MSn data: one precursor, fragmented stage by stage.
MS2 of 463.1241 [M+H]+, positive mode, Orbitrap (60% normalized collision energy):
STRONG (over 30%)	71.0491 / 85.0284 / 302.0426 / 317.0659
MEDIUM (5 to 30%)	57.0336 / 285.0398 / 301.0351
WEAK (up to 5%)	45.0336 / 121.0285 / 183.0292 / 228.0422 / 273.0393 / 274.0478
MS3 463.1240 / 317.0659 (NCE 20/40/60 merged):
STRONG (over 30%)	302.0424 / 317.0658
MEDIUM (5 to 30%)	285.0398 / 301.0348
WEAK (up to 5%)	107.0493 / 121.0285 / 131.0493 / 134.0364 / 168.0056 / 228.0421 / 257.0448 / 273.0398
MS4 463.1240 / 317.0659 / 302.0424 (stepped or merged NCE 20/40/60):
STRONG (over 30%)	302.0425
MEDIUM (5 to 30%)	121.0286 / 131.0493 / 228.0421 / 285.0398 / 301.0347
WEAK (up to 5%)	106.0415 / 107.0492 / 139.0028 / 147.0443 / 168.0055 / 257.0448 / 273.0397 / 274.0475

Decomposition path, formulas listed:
C22H23O11+, minus C6H10O4 gives C16H13O7+, minus CH3 gives C15H10O7+
Formula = C22H22O11
Class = Phenylpropanoids and polyketides > Flavonoids > Flavonoid glycosides
Smiles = COc1cc(O)c2c(=O)c(OC3OC(C)C(O)C(O)C3O)c(-c3ccc(O)cc3)oc2c1O
